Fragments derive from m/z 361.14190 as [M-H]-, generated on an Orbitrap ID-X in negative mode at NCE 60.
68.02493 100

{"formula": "C19H18N6O2", "rdbe": "14", "smiles": "NC(=O)N1CCc2cc(NC(=O)c3ccccc3Cn3cncn3)ccc21"}
